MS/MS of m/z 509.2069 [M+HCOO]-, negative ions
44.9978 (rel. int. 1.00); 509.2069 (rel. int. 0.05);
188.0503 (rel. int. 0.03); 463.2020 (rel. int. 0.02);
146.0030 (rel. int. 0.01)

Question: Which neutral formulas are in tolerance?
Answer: C22H32N4O5S (-1.4 ppm), C13H31F3N10OS2 (+2.4 ppm), C23H28N8OS (-4.3 ppm), C22H37FO5S2 (+4.4 ppm); 111 CHNOPSFCl formulas within 5 ppm
Question: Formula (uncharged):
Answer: C22H32N4O5S
Question: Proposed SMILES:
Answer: COc1ccc(CCNC(=O)C2CCN(S(=O)(=O)c3cn(C(C)C)cn3)CC2)cc1OC
Question: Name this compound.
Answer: N-[2-(3,4-DIMETHOXYPHENYL)ETHYL]-1-{[1-(PROPAN-2-YL)-1H-IMIDAZOL-4-YL]SULFONYL}PIPERIDINE-4-CARBOXAMIDE
Question: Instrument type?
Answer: Orbitrap ID-X
Question: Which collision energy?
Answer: merged NCE 15/20/60
